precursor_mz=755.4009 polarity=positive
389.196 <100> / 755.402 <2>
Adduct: [2M+Na]+
Formula: C21H26N4O2
Instrument: Bruker timsTOF Pro 2
Collision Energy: 20/40/60 eV combined
Ccs: 286.4
